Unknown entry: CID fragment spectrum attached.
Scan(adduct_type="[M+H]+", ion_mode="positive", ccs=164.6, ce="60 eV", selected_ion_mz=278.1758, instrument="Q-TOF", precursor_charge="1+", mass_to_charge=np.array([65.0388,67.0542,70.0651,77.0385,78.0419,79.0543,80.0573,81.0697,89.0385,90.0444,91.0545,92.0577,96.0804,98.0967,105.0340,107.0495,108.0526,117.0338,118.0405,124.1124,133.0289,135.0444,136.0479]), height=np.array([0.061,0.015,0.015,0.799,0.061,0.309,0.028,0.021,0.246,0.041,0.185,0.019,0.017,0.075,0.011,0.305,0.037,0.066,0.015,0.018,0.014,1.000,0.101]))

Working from [M+H]+: M = 278.1758 - 1.0073 = 277.1685 Da.
Candidates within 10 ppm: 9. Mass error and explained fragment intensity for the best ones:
C9H23N7OS +0.2 ppm, 45%
C16H23NO3 +2.6 ppm, 92%
C11H24ClN5O +5.7 ppm, 35%
C14H20FN5 -6.3 ppm, 62%
C10H24N5O2P +6.4 ppm, 20%
The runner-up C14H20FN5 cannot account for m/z 135.0444, which C16H23NO3 explains as C8H7O2+.
Fragment-based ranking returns C16H23NO3; error = +2.6 ppm, RDBE = 6.
Fragment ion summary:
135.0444 C8H7O2+, loss of C8H17NO
107.0495 C7H7O+, loss of C9H17NO2
98.0967 C6H12N+, loss of C10H12O3
91.0545 C7H7+, loss of C9H17NO3; benzyl/tropylium
89.0385 C7H5+, loss of C9H19NO3
79.0543 C6H7+, loss of C10H17NO3
77.0385 C6H5+, loss of C10H19NO3; phenyl
Verdict: CC1CCCN(Cc2cccc(C(=O)O)c2)C1CCO (formula C16H23NO3).
